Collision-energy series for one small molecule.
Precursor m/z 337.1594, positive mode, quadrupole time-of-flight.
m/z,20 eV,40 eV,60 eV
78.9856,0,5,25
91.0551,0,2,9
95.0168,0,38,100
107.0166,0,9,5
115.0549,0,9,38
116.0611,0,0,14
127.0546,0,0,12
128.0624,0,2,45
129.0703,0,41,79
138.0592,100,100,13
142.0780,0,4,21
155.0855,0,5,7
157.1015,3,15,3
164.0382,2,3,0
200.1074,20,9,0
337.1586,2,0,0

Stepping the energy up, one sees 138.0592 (C4H12NO2S+) lose its lead to 95.0168 (C2H7O2S+).
Q: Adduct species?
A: [M+H]+
Q: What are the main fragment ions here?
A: 200.1074 C13H14NO+; 157.1015 C12H13+; 142.0780 C11H10+; 138.0592 C4H12NO2S+; 129.0703 C10H9+; 128.0624 C10H8+; 127.0546 C10H7+; 115.0549 C9H7+
Q: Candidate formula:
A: C17H24N2O3S
Q: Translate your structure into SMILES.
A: CN(CCS(C)(=O)=O)C(=O)NCC1CC12CCc1ccccc12
